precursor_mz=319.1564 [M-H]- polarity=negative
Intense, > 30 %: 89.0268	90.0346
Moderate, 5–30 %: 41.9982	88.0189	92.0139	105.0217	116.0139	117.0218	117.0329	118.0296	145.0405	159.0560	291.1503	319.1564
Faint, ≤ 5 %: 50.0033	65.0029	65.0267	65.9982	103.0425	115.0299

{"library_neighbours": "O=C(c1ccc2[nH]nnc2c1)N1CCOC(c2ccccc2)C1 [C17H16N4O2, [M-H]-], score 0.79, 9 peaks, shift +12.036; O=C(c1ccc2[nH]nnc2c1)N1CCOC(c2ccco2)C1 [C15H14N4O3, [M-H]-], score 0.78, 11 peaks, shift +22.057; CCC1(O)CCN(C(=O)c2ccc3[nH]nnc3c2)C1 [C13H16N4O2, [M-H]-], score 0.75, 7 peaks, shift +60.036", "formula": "C19H20N4O", "fragments": "117.0329 C6H3N3-; 90.0346 C6H4N-; 41.9982 CNO-", "diagnostic_ions": "41.9982 = cyanate", "groups": "amide, benzene ring, piperidine", "smiles": "Cc1ccccc1C1CCN(C(=O)c2ccc3n[nH]nc3c2)CC1", "instrument": "Orbitrap ID-X", "collision_energy": "NCE 60"}
